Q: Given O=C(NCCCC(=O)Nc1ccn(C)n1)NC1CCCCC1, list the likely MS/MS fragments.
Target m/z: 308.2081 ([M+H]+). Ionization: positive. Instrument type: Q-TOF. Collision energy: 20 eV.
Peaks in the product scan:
<peaks>
86.060|14%
98.072|30%
100.113|10%
124.051|6%
129.066|2%
165.114|39%
166.100|33%
183.125|27%
191.093|2%
209.104|100%
211.144|6%
308.208|4%
</peaks>
